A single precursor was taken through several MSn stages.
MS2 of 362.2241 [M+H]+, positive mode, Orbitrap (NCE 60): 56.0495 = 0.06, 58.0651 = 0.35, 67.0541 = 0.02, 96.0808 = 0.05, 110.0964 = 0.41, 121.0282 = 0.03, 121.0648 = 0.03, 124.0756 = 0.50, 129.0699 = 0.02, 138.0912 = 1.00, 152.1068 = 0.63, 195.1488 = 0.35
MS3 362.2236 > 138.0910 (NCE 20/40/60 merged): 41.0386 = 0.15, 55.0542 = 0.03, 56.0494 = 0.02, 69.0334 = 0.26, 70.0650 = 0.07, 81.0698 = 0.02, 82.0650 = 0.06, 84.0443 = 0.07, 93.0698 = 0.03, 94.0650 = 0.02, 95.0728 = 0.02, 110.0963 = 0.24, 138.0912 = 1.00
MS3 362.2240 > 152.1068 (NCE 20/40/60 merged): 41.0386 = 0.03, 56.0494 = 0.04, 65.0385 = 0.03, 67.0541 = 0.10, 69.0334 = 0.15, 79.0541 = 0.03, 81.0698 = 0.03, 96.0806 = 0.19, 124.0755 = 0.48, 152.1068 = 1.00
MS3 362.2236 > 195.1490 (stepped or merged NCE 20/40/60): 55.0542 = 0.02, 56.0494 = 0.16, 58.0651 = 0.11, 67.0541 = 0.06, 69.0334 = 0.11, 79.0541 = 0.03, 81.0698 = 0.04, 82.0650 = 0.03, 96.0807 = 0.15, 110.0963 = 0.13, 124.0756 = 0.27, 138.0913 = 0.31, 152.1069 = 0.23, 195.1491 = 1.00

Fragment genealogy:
C20H29FN3O2+ -(C12H17FN2O)-> C8H12NO+
C20H29FN3O2+ -(C11H15FN2O)-> C9H14NO+
C20H29FN3O2+ -(C9H10FNO)-> C11H19N2O+
FORMULA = C20H28FN3O2
SMILES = C(c1cccc(F)c1)N(C)C(=O)C(C)N1CCC(N2CCCC2=O)CC1
